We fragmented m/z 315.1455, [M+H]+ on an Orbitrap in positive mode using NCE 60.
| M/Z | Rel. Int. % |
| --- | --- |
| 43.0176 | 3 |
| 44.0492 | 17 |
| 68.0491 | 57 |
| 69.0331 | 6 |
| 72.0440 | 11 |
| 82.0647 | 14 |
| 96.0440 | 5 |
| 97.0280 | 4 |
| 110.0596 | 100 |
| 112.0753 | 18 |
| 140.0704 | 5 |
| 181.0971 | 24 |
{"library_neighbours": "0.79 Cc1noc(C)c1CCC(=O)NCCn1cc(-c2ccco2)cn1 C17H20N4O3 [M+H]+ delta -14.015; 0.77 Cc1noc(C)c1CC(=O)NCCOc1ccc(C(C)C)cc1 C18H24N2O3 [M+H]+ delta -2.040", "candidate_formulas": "C15H26Cl2F2 (+0.8 ppm), C16H18N4O3 (+1.1 ppm), C13H27FO3S2 (-1.1 ppm), C10H24Cl2N6O (-2.0 ppm), C12H22F3N2O2P (+3.6 ppm); 19 CHNOPSFCl formulas within 5 ppm", "formula": "C16H18N4O3", "fragments": "181.0971 C9H13N2O2+; 112.0753 C6H10NO+; 110.0596 C6H8NO+; 68.0491 C4H6N+; 44.0492 C2H6N+", "smiles": "Cc1noc(C)c1CC(=O)NCCn1cc(-c2ccoc2)cn1"}
